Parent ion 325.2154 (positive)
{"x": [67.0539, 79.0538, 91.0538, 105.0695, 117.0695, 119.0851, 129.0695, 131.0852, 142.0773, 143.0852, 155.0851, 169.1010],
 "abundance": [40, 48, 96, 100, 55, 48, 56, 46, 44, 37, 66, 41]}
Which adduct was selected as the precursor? [M+H-2H2O]+. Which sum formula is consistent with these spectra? C22H32O4. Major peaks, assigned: 155.0851 C12H11+, 105.0695 C8H9+, 91.0538 C7H7+. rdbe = 7. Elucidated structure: CC#CCC(C)C(O)C=CC1C(O)CC2CC(=CCCCC(=O)O)CC21. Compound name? Iloprost. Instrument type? Orbitrap ID-X. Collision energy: 60% (normalized).
